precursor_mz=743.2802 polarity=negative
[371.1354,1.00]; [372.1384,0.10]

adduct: [2M-H]-
formula: C18H20N4O5
instrument: Bruker timsTOF Pro 2
collision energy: 20 eV
ccs: 256.1
